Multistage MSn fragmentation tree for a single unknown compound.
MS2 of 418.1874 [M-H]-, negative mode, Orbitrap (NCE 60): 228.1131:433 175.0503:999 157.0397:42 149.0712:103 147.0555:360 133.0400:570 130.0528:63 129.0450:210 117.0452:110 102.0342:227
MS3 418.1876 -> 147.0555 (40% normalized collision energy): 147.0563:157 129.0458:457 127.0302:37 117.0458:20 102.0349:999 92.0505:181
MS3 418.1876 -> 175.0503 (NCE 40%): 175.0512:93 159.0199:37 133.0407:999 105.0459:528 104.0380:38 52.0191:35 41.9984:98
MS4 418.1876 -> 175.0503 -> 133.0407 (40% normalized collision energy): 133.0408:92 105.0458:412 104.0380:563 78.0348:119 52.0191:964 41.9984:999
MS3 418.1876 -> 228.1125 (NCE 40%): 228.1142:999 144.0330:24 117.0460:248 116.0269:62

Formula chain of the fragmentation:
C23H24N5O3- -(C15H17N3O2)-> C8H7N2O-
C23H24N5O3- -(C14H17N3O)-> C9H7N2O2- -(C2H2O)-> C7H5N2O-
C23H24N5O3- -(C10H10N2O2)-> C13H14N3O-
Elemental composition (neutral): C23H25N5O3. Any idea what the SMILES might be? CC(=O)Nc1ccc(NC(=O)Cn2nc(C(=O)N3CCCCC3)c3ccccc32)cc1. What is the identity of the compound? N-(4-ACETAMIDOPHENYL)-2-[3-(PIPERIDINE-1-CARBONYL)-1H-INDAZOL-1-YL]ACETAMIDE.
